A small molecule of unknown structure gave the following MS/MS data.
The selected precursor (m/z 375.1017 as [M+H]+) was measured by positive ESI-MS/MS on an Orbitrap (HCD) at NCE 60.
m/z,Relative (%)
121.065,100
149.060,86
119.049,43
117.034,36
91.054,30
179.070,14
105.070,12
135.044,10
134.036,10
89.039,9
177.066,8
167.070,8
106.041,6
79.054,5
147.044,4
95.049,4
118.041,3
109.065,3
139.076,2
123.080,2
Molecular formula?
C18H18N2O5S
Inferred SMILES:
c1cc(C)cc2c1S(=O)(=O)N=CN2Cc1cc(C(=O)OC)ccc1OC
